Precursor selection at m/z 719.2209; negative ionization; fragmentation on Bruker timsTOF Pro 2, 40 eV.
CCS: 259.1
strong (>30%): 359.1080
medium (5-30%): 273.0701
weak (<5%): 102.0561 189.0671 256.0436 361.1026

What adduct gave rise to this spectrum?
[2M-H]-
What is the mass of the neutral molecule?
360.1144
Molecular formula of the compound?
C18H20N2O4S
Structure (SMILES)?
CC(CC(=O)O)NC(=O)C(Cc1ccccc1)NC(=O)c1cccs1
Best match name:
3-{3-phenyl-2-[(thiophen-2-yl)formamido]propanamido}butanoic acid
